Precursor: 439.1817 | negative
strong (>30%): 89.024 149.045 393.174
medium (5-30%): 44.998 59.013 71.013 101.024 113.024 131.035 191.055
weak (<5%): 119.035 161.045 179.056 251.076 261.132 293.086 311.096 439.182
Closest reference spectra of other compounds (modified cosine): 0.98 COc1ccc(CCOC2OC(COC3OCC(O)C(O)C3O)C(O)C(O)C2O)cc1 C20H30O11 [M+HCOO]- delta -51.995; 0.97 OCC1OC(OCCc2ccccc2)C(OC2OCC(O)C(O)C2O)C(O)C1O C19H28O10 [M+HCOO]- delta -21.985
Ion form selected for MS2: [M+HCOO]-
What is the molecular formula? C17H30O10
Fragment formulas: 393.174 C17H29O10-, 149.045 C5H9O5-, 131.035 C5H7O4-, 101.024 C4H5O3-, 89.024 C3H5O3-
Into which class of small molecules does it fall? Lipids and lipid-like molecules > Fatty Acyls > Fatty acyl glycosides
Any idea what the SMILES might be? CCC=CCCOC1OC(COC2OCC(O)C(O)C2O)C(O)C(O)C1O
What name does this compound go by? (Z)-3-Hexenylvicianoside
Instrument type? Orbitrap ID-X
Which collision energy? NCE 20
